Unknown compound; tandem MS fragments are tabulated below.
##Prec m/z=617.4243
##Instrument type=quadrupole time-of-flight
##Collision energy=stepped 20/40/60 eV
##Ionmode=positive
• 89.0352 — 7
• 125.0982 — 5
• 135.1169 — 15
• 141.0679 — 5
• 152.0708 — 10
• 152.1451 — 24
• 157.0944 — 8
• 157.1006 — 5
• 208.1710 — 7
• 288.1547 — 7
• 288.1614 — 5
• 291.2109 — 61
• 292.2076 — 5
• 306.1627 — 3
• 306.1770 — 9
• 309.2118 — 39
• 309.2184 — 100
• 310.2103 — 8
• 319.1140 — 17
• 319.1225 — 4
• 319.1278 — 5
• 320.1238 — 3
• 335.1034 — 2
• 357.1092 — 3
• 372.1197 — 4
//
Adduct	[2M+H]+
Formula	C17H28N2O3
Groups	amide; lactam; alcohol; pyrrolidine
Smiles	CC(C(=O)N1CCCC1C1CCCCC1O)C1CCC(=O)N1
